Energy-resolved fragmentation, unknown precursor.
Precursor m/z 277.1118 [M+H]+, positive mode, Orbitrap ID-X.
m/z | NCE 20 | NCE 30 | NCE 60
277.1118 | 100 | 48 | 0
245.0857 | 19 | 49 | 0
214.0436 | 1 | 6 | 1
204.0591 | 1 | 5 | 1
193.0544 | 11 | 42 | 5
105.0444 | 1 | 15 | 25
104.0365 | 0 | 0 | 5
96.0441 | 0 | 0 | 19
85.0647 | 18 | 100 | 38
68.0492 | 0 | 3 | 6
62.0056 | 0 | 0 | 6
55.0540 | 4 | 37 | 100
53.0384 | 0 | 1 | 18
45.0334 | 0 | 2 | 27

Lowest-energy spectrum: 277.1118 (C13H17N4OS+) on top. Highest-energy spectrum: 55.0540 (C4H7+) on top.
FRAGMENTS	245.0857 C12H13N4S+; 193.0544 C8H9N4S+; 96.0441 C5H6NO+; 85.0647 C5H9O+; 55.0540 C4H7+; 53.0384 C4H5+; 45.0334 C2H5O+
FORMULA	C13H16N4OS
SMILES	c1(-c2ccccn2)nnc(N(C)C2CC(OC)C2)s1
